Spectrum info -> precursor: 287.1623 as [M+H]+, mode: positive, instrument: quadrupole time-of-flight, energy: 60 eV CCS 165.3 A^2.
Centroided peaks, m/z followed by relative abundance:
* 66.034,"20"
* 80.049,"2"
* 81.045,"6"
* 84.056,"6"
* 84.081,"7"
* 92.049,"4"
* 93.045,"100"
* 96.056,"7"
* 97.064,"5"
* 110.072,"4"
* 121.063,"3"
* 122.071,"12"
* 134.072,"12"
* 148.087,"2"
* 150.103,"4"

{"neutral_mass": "286.1542", "precursor_ion": "C14H19N6O+", "fragments": "134.072 C7H8N3+; 122.071 C6H8N3+; 96.056 C4H6N3+; 93.045 C5H5N2+; 84.081 C5H10N+; 84.056 C3H6N3+; 81.045 C4H5N2+; 66.034 C4H4N+", "diagnostic_ions": "84.081 = tetrahydropyridinium (piperidine type)", "formula": "C14H18N6O", "rdbe": "9", "groups": "amide, piperidine", "smiles": "Cc1nc(C2CCCCN2C(=O)c2nccnc2C)n[nH]1"}
